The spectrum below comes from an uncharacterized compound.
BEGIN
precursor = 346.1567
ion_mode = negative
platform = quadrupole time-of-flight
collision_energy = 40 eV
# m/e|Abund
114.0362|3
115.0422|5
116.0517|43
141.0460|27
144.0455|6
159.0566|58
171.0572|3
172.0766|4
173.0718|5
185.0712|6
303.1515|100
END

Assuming [M-H]-, subtracting the adduct gives 346.1567 + 1.0073 = 347.1640 Da for the neutral.
Of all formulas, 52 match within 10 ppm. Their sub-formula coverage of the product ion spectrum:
C18H22FN3O3 -1.6 ppm, 100%
C21H21N3O2 +1.7 ppm, 100%
C19H26NO3P -3.0 ppm, 98%
C14H18FN9O +6.2 ppm, 100%
C18H25N3O2S -8.0 ppm, 100%
Tied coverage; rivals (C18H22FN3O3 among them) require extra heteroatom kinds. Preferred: C21H21N3O2, +1.7 ppm, RDBE 13.
Interpreting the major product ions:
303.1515 C20H19N2O-, loss of isocyanic acid (CHNO)
159.0566 C9H7N2O-, loss of C12H13NO
144.0455 C9H6NO-, loss of C12H14N2O
141.0460 C9H5N2-, loss of C12H15NO2
116.0517 C8H6N-, loss of C13H14N2O2
Portions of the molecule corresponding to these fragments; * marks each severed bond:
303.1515 *C1(c2ccccc2)CCN(C(=O)c2cccc3cc[nH]c23)CC1
159.0566 *N(*)C(=O)c1cccc2cc[nH]c12
144.0455 *C(=O)c1cccc2cc[nH]c12
116.0517 *c1cccc2cc[nH]c12
Final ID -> NC(=O)C1(c2ccccc2)CCN(C(=O)c2cccc3cc[nH]c23)CC1 | C21H21N3O2
